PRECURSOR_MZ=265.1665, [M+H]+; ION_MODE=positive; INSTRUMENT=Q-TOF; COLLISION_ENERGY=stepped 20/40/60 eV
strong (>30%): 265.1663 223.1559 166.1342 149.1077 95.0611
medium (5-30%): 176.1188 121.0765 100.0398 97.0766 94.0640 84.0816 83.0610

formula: C13H20N4O2
smiles: CC(=O)NCC(=O)N1CCCCC1c1ccnn1C
